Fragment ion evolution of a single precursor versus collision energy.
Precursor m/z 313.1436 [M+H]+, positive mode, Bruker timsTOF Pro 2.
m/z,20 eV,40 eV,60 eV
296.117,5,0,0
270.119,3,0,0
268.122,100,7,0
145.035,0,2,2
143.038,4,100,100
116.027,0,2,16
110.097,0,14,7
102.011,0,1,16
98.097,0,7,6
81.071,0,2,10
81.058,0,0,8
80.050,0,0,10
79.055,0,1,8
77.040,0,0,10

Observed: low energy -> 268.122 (C13H19ClN3O+) base peak; high energy -> 143.038 (C6H8ClN2+) base peak.
Q: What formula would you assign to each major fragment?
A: 268.122 C13H19ClN3O+; 143.038 C6H8ClN2+; 110.097 C7H12N+; 81.071 C6H9+; 77.040 C6H5+
Q: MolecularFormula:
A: C14H21ClN4O2
Q: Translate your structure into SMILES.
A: C(N)(=O)C1(NC(=O)Cn2nc(C)c(Cl)c2C)CCCCC1
